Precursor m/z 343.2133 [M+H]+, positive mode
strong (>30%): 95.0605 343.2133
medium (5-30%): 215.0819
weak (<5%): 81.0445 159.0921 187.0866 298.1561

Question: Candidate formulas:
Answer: C19H26N4O2 (+1.3 ppm), C9H24F2N10O2 (+2.5 ppm), C15H22N10 (+9.2 ppm), C16H27F5N2 (-10.0 ppm); 34 CHNOPSFCl formulas within 10 ppm
Question: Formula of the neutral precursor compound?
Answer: C19H26N4O2
Question: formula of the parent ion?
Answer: C19H27N4O2+
Question: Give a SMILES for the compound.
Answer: CC1CN(C(=O)c2ccc(OCc3nccn3C)cc2)CC1N(C)C
Question: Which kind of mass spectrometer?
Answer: Bruker timsTOF Pro 2
Question: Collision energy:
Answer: 20/40/60 eV combined
Question: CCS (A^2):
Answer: 197.0
